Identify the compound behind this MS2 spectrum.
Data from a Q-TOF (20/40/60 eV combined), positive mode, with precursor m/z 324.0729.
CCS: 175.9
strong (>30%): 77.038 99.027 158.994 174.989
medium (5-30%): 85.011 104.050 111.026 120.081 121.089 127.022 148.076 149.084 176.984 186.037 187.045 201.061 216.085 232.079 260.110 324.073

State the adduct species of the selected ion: [M+H-H2O]+. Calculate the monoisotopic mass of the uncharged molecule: 341.0756. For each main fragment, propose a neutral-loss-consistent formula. 174.989 C6H7O2S2+; 158.994 C6H7OS2+; 148.076 C9H10NO+; 99.027 C5H7S+; 77.038 C6H5+. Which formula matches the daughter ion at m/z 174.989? C6H7O2S2+. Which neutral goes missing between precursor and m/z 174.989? C9H11NO. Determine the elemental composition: C15H19NO4S2. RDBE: 7. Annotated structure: c1(CC)ccc(S(=O)(=O)Nc2ccc(OCC)c(CO)c2)s1.
